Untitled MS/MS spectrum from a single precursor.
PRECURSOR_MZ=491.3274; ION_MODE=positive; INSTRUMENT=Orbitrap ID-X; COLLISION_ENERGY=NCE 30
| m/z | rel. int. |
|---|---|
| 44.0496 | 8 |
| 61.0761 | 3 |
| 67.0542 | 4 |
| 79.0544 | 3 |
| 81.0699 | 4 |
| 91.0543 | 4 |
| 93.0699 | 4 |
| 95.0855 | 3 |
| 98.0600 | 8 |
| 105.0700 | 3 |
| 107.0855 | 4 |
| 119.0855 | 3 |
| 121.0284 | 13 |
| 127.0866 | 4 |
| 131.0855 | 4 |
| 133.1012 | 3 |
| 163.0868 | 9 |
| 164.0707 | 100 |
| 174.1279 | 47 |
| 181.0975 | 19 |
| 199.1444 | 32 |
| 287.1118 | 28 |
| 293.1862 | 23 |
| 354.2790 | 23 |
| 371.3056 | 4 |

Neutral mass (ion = [M+H]+): 491.3274 - 1.0073 = 490.3201 Da.
43 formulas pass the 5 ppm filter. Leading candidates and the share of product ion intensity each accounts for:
C22H44FN6O3P +1.0 ppm, 92%
C28H43FN2O4 -1.1 ppm, 92%
C31H42N2O3 +1.2 ppm, 92%
C21H40F2N8O3 +2.0 ppm, 92%
Rather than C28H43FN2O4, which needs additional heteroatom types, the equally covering C31H42N2O3 is selected (+1.2 ppm, RDBE 12).
Reading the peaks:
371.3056 C24H39N2O+, loss of C7H4O2
354.2790 C24H36NO+, loss of C7H7NO2
181.0975 C9H13N2O2+, loss of C22H30O
174.1279 C12H16N+, loss of C19H27NO3
164.0707 C9H10NO2+, loss of C22H33NO
163.0868 C9H11N2O+, loss of C22H32O2
121.0284 C7H5O2+, loss of C24H38N2O
98.0600 C5H8NO+, loss of C26H35NO2
44.0496 C2H6N+, loss of C29H37NO3
Identified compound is Edasalonexent; C31H42N2O3; CCC=CCC=CCC=CCC=CCC=CCC=CCCC(=O)NCCNC(=O)c1ccccc1O
